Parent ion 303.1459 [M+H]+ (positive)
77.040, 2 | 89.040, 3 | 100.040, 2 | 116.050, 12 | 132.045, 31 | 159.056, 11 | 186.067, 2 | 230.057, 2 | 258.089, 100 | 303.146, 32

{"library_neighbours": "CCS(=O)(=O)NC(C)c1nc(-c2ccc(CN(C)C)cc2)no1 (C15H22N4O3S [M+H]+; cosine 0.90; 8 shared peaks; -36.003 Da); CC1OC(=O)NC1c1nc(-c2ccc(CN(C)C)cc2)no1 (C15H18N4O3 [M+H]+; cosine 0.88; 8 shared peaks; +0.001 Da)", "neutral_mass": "302.1379", "candidate_formulas": "C12H19FN4O4 (-1.4 ppm), C15H18N4O3 (+2.4 ppm), C13H23N2O4P (-3.0 ppm), C15H26O2S2 (+4.0 ppm), C10H18F4N4O2 (+6.7 ppm); 32 CHNOPSFCl formulas within 10 ppm", "formula": "C15H18N4O3", "precursor_ion": "C15H19N4O3+", "smiles": "CN(C)Cc1ccc(-c2noc(C3CCOC(=O)N3)n2)cc1", "name": "4-(3-{4-[(dimethylamino)methyl]phenyl}-1,2,4-oxadiazol-5-yl)-1,3-oxazinan-2-one", "instrument": "Bruker timsTOF Pro 2", "collision_energy": "stepped 20/40/60 eV", "ccs": "185.8"}
